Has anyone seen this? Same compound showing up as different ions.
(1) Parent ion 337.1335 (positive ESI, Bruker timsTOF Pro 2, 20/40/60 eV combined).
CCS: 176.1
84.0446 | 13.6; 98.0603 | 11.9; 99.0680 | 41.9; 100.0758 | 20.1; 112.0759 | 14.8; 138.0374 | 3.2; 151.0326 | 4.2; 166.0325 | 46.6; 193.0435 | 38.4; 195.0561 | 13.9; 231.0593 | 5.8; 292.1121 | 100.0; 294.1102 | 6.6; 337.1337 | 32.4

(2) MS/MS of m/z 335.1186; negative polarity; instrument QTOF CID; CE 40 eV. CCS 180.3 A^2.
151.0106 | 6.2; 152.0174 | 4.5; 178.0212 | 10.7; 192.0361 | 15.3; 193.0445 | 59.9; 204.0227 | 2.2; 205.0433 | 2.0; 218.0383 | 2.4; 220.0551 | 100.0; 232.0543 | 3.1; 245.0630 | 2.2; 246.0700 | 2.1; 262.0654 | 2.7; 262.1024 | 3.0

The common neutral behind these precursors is 336.1262 from 337.1335 as [M+H]+, 336.1259 from 335.1186 as [M-H]-.
- Top-ranked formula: C15H20N4O3S
- What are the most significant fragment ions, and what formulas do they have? from the [M+H]+ precursor, 292.1121 C14H18N3O2S+; 193.0435 C9H9N2OS+; 112.0759 C6H10NO+; 100.0758 C5H10NO+; 84.0446 C4H6NO+
- Annotated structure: Cc1sc2nc(CN3CCOC(C)C3C(N)=O)[nH]c(=O)c2c1C
